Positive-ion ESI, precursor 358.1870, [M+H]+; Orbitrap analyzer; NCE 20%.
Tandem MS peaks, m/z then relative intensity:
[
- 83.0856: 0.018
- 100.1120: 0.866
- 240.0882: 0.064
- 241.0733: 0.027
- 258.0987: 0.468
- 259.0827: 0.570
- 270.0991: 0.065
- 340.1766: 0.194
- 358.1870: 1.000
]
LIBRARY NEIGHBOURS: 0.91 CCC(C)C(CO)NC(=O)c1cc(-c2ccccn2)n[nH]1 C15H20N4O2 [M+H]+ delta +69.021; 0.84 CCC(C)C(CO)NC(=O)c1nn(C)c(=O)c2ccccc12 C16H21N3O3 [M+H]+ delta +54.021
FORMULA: C18H23N5O3
FRAGMENTS: 340.1766 C18H22N5O2+; 258.0987 C12H12N5O2+; 100.1120 C6H14N+
NEUTRAL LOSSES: H2O (water) to 340.1766
SMILES: CC(C)(C)C(CO)NC(=O)c1nn(-c2c[n+]([O-])ccn2)c2c1CC1CC21
NAME: Olorinab
